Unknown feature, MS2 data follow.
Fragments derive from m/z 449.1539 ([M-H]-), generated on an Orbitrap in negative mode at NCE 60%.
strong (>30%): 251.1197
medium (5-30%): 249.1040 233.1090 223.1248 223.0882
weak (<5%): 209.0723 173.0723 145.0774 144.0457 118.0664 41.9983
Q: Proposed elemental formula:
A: C25H26N2O4S
Q: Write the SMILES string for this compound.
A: COc1ccc(CCS(=O)(=O)Nc2ccc3c(c2)N(C(=O)c2ccccc2)CCC3)cc1
